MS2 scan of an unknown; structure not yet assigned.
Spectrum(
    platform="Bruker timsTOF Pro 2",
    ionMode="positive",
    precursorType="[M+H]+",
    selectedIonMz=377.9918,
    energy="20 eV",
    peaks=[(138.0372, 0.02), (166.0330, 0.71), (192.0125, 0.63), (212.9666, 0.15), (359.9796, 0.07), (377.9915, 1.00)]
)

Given [M+H]+, one obtains M = 377.9918 - 1.0073 = 376.9845 Da.
The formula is C15H12BrN3O2S (+3.1 ppm, RDBE 11).
Fragment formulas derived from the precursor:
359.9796 C15H11BrN3OS+, loss of water (H2O)
212.9666 C7H6BrN2O+, loss of C8H7NOS
166.0330 C8H8NOS+, loss of C7H5BrN2O
Substructures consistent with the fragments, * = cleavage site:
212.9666 *C(=O)Nc1ncc(C)cc1Br
166.0330 *c1nc(-c2ccco2)sc1C
Structure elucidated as Cc1cnc(NC(=O)c2nc(-c3ccco3)sc2C)c(Br)c1; its formula is C15H12BrN3O2S.
Some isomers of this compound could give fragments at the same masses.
